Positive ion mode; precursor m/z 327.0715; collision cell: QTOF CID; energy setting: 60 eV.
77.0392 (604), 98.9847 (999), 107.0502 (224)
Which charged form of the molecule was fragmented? [M+H]+. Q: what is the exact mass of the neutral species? 326.0634. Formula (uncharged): C15H13ClF2N2O2. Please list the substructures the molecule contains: amide, benzene ring, pyridine, aryl chloride. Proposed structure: N(C)(Cc1ccc(OC(F)F)cc1)C(=O)c1ccc(Cl)cn1. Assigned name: 5-chloro-N-{[4-(difluoromethoxy)phenyl]methyl}-N-methylpyridine-2-carboxamide.
